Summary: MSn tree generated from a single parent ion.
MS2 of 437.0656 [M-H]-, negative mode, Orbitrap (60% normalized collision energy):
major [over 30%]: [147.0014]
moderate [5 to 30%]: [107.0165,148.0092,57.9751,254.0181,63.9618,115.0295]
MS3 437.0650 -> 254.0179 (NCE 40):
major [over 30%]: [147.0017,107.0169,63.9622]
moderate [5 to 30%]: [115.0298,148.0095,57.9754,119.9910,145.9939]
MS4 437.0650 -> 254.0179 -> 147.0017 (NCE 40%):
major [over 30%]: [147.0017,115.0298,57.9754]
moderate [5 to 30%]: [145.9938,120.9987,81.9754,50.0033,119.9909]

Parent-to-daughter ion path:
C19H21N2O4S3- -(C9H11O2S)-> C10H10N2O2S2- -(C3H7O2S)-> C7H3N2S-
Q: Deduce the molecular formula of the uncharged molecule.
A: C19H22N2O4S3
Q: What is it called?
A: 1-(2,5-DIMETHYLPHENYL)-N-[2-(PROPANE-1-SULFONYL)-1,3-BENZOTHIAZOL-6-YL]METHANESULFONAMIDE
Q: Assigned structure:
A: CCCS(=O)(=O)c1nc2ccc(NS(=O)(=O)Cc3cc(C)ccc3C)cc2s1
